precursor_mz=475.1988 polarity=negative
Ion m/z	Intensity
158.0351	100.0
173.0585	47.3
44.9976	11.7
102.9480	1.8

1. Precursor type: [M+HCOO]-
2. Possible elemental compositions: C25H26N4O3 (+0.2 ppm), C21H31FO8 (+0.7 ppm), C22H35FO3S2 (-1.3 ppm), C23H31N2O4P (-3.6 ppm); 69 CHNOPSFCl formulas within 5 ppm
3. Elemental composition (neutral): C25H26N4O3
4. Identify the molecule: N-(4-{5-[1-(1-PHENYLCYCLOPROPANECARBONYL)PIPERIDIN-4-YL]-1,2,4-OXADIAZOL-3-YL}PHENYL)ACETAMIDE
5. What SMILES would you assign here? CC(=O)Nc1ccc(-c2noc(C3CCN(C(=O)C4(c5ccccc5)CC4)CC3)n2)cc1
6. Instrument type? Orbitrap ID-X
7. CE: 60% (normalized)
